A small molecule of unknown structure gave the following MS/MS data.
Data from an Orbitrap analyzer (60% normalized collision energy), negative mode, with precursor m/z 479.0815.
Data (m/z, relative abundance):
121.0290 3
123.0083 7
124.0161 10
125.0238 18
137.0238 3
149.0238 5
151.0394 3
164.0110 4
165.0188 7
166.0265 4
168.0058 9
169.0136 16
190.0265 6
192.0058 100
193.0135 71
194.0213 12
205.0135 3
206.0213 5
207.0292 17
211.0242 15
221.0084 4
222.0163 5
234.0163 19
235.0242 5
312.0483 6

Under [M-H]-, neutral M equals 479.0815 + 1.0073 = 480.0888 Da.
Searched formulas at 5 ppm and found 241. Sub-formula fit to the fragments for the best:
C20H23F3O6S2 -0.1 ppm, 100%
C14H17FN6O12 -0.1 ppm, 100%
C18H20N6O6S2 +0.4 ppm, 100%
C18H12N10O7 -0.6 ppm, 100%
C21H20O13 -3.4 ppm, 100%
Parsimony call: C21H20O13 (-3.4 ppm, RDBE 12) beats C18H12N10O7, which covers the fragments equally but needs more heteroatom kinds.
Top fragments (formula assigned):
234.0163 C11H6O6-, loss of C10H13O7
211.0242 C9H7O6-, loss of C12H12O7
207.0292 C10H7O5-, loss of C11H12O8
194.0213 C9H6O5-, loss of C12H13O8
193.0135 C9H5O5-, loss of C12H14O8
192.0058 C9H4O5-, loss of C12H15O8
169.0136 C7H5O5-, loss of C14H14O8; gallate
125.0238 C6H5O3-, loss of C15H14O10
124.0161 C6H4O3-, loss of C15H15O10
Here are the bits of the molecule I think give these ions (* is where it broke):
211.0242 *OC(*)COC(=O)c1cc(O)c(O)c(O)c1
207.0292 *C1OC(=O)c2cc(O)c(OC)c(O)c2C1*
194.0213 *C(*)COC(=O)c1cc(O)c(O)c(O)c1
169.0136 *OC(=O)c1cc(O)c(O)c(O)c1
Which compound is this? 11-o-Galloylbergenin, C21H20O13, SMILES COc1c(O)cc2c(c1O)C1OC(COC(=O)c3cc(O)c(O)c(O)c3)C(O)C(O)C1OC2=O.
Biosynthetic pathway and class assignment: Shikimates and Phenylpropanoids / Coumarins
